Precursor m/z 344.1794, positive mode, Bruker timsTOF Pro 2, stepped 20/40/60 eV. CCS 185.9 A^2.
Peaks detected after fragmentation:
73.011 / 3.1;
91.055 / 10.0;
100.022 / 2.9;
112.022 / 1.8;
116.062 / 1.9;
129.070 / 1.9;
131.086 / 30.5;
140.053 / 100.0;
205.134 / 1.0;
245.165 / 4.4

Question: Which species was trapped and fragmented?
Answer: [M+H]+
Question: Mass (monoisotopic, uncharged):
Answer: 343.1718
Question: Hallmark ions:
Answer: 91.055 = benzyl/tropylium
Question: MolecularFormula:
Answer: C19H25N3OS
Question: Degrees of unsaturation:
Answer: 9
Question: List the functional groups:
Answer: amide; secondary amine; benzene ring; thiazole
Question: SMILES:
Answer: Cc1csc(C(C)(C)NCC(=O)NC(c2ccccc2)C2CC2)n1
Question: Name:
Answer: N-[cyclopropyl(phenyl)methyl]-2-{[2-(4-methyl-1,3-thiazol-2-yl)propan-2-yl]amino}acetamide
